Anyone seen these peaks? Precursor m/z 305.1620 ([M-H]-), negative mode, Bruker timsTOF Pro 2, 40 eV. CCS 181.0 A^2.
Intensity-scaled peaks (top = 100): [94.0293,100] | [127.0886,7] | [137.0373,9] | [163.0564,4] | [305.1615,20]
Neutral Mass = 306.1692
Candidate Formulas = C15H22N4O3 (+0.3 ppm), C14H26O7 (+4.6 ppm), C13H27N2O4P (-5.1 ppm), C13H21F3N4O (+8.3 ppm), C11H18N10O (+9.1 ppm); 16 CHNOPSFCl formulas within 10 ppm
Formula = C15H22N4O3
Groups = amide, tertiary amine, pyridine, piperidine
Smiles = NC(=O)C1CCN(CCCNC(=O)c2ccc(O)nc2)CC1
